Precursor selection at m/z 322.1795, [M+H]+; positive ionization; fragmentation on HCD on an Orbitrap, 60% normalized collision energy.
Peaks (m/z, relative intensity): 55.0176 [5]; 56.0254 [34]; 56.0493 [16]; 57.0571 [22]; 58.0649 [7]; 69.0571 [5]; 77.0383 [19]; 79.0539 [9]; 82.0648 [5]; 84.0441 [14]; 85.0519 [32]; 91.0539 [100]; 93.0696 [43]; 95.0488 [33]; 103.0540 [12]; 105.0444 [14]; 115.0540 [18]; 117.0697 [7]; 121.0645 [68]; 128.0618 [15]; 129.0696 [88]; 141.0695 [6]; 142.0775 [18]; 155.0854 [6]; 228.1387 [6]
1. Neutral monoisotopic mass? 321.1729
2. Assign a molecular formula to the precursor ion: C21H24NO2+
3. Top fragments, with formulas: 129.0696 C10H9+; 121.0645 C8H9O+; 91.0539 C7H7+
4. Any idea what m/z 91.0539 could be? C7H7+
5. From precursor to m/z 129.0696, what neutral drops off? C11H15NO2
6. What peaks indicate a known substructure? 91.0539 = benzyl/tropylium, 77.0383 = phenyl
7. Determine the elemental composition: C21H23NO2
8. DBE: 11
9. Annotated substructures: amide; benzene ring
10. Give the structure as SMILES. CC(Oc1ccccc1)C(=O)N1CC2(CC(c3ccccc3)C2)C1
